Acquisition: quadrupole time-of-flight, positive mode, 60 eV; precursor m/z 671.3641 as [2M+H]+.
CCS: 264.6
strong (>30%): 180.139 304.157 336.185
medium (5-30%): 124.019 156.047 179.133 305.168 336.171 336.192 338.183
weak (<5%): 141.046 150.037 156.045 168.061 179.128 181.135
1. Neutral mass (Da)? 335.1780
2. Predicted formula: C16H25N5OS
3. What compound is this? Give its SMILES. COC(C)c1nc(CN2CCn3c(nnc3C(C)(C)C)C2)cs1
